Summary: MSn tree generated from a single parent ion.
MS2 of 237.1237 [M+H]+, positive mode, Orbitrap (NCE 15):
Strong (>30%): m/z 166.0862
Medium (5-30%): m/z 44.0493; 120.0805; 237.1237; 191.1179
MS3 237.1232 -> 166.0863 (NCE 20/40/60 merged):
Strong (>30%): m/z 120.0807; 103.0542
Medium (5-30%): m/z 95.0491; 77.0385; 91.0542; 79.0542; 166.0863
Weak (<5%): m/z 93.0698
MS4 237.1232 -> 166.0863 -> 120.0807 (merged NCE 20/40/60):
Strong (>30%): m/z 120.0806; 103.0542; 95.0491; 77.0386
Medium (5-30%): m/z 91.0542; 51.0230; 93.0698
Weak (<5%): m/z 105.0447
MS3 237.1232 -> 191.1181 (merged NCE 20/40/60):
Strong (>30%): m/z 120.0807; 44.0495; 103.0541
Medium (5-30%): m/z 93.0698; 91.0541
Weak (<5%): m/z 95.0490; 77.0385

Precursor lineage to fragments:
C12H17N2O3+ -(C3H5NO)-> C9H12NO2+ -(CH2O2)-> C8H10N+
C12H17N2O3+ -(CH2O2)-> C11H15N2O+
1. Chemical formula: C12H16N2O3
2. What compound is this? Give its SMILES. c1ccccc1CC(NC(=O)C(C)N)C(=O)O
3. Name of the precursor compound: Ala-phe
